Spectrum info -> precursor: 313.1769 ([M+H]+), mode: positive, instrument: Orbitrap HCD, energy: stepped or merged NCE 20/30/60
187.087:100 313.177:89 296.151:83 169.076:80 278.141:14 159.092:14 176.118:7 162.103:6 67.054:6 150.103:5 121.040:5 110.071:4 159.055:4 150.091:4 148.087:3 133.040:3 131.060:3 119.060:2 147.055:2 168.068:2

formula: C16H20N6O
fragments: 296.151 C16H18N5O+, 187.087 C11H11N2O+, 169.076 C11H9N2+
smiles: NC(=O)c1cnccc1N1CCC(c2nnc3n2CCC3)CC1
